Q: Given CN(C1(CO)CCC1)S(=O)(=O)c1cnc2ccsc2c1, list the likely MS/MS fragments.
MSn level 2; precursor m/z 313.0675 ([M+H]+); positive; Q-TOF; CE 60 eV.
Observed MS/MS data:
135.015 <100> C7H5NS+; 134.007 <13> C7H4NS+; 124.022 <7>; 152.017 <5>; 108.003 <4>; 91.042 <4>; 123.014 <3>; 229.011 <3> C8H9N2O2S2+; 109.011 <3>; 151.009 <3>; 92.050 <2>; 80.050 <2> C5H6N+
Collision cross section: 167.6
